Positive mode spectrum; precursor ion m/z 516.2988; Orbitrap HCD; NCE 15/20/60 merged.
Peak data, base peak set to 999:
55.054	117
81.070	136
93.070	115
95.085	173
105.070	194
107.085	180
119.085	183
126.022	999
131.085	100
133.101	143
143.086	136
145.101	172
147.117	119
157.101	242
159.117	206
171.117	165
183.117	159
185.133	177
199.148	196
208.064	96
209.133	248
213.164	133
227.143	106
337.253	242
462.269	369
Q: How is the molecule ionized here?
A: [M+H]+
Q: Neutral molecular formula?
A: C26H45NO7S
Q: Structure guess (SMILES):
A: C12(C)C(O)CC3C(C(O)CC4CC(O)CCC43C)C1CCC2C(C)CCC(=O)NCCS(=O)(=O)O
Q: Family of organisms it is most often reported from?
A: Hominidae
